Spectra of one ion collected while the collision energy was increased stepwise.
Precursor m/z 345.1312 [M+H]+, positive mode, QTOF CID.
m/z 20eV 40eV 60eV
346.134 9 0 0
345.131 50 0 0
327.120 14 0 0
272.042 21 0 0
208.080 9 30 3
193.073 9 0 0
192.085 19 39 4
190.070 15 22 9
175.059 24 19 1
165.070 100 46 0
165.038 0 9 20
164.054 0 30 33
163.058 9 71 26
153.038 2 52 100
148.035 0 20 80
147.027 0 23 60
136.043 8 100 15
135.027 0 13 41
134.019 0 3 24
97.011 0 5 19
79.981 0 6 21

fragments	327.120 C15H23N2O2S2+, 272.042 C11H14NO3S2+, 208.080 C11H14NOS+, 192.085 C11H14NS+, 190.070 C11H12NS+, 175.059 C11H11S+, 165.038 C9H9OS+, 164.054 C9H10NS+
formula	C15H24N2O3S2
smiles	CCN(CC)S(=O)(=O)N1CCC2(CC1)OCCc1ccsc12
